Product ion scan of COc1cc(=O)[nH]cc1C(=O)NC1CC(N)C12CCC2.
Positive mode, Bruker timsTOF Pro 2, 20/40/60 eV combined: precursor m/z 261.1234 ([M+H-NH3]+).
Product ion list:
**S (above 30% of base peak)** 261.124 152.035
**M (5-30%)** 199.109 169.060 125.023 110.097
**W (below 5%)** 133.075 109.028 93.071 92.999 80.050
CCS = 159.0
